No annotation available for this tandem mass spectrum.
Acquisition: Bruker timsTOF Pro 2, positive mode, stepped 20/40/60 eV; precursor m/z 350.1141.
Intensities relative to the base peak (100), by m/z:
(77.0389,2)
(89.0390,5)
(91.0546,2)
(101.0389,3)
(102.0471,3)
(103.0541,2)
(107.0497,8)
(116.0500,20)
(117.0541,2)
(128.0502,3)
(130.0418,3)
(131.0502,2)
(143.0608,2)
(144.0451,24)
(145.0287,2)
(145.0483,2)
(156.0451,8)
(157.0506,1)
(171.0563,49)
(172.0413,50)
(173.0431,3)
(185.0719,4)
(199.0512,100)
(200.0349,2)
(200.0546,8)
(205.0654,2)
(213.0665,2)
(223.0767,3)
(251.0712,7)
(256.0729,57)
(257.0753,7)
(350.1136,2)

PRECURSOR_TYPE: [M+H]+. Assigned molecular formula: C19H15N3O4. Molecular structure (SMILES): Cc1nonc1NC(=O)c1oc2ccccc2c1COc1ccccc1. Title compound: N-(4-methyl-1,2,5-oxadiazol-3-yl)-3-(phenoxymethyl)-1-benzofuran-2-carboxamide.
